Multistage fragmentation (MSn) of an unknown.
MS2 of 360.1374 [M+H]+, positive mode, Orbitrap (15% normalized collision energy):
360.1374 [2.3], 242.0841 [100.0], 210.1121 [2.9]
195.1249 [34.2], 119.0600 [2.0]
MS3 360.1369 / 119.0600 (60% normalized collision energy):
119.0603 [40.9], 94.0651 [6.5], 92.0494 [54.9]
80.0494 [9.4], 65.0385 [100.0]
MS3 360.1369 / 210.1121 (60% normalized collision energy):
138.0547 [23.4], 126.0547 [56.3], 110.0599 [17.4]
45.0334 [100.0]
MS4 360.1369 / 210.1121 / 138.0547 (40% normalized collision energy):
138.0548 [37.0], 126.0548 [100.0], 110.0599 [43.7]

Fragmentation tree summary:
C18H22N3O3S+, minus C11H15NO3S gives C7H7N2+
1. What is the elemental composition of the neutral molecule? C18H21N3O3S
2. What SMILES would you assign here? COCCCOc1ccnc(C[S+]([O-])c2nc3ccccc3[nH]2)c1C
3. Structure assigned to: Rabeprazole
